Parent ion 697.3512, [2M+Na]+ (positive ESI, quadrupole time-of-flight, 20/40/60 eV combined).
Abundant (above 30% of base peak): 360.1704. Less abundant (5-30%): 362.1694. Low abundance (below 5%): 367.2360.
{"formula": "C17H24FN3O3", "rdbe": "7"}
